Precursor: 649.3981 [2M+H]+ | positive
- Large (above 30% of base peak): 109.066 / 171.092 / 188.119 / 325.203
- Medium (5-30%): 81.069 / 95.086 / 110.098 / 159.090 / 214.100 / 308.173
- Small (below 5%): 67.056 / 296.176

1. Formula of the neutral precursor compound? C19H24N4O
2. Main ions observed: 325.203 C19H25N4O+; 188.119 C11H14N3+; 171.092 C11H11N2+; 110.098 C7H12N+; 109.066 C7H9O+
3. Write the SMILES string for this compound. O=C(NCCc1ccnn1-c1ccccc1)C1NCC12CCCC2
4. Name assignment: N-[2-(1-phenyl-1H-pyrazol-5-yl)ethyl]-2-azaspiro[3.4]octane-1-carboxamide
5. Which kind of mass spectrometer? Bruker timsTOF Pro 2
6. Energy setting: 60 eV
7. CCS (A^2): 245.5
